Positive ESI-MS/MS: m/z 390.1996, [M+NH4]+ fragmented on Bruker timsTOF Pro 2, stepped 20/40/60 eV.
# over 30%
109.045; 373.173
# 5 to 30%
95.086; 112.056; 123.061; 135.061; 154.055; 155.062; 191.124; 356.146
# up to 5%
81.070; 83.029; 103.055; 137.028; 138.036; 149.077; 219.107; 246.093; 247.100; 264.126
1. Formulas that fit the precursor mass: C21H22F2N2O2 (+2.3 ppm), C10H22F2N8O5 (-6.3 ppm), C14H27F2N2O5P (+8.6 ppm); 82 CHNOPSFCl formulas within 10 ppm
2. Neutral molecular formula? C21H22F2N2O2
3. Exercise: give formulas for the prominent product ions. 373.173 C21H23F2N2O2+; 356.146 C21H20F2NO2+; 191.124 C13H16F+; 123.061 C8H8F+; 112.056 C6H7FN+; 109.045 C7H6F+; 95.086 C7H11+; 81.070 C6H9+
4. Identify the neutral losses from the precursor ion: H3N (ammonia from the adduct) to 373.173
5. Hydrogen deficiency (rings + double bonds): 11
6. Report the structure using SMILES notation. c1(F)ccc(NC(=O)C2(Cc3cccc(F)c3)CCCCC2)cc1C(N)=O
7. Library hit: 2-fluoro-5-{1-[(3-fluorophenyl)methyl]cyclohexaneamido}benzamide
